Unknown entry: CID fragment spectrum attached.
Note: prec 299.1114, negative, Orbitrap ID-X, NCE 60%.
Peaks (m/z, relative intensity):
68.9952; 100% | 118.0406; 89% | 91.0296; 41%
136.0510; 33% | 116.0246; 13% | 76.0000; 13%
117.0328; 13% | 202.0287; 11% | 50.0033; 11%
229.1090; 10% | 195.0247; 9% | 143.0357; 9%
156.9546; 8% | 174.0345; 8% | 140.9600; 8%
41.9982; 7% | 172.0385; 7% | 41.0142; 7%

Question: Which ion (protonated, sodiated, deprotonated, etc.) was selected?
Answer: [M-H]-
Question: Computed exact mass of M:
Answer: 300.1198
Question: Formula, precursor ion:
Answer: C13H14F3N4O-
Question: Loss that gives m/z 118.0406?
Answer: C7H10F3NO
Question: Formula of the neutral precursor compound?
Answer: C13H15F3N4O
Question: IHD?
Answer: 7
Question: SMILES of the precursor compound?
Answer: CC(C)(C)C(NC(=O)c1ccnc2[nH]ncc12)C(F)(F)F
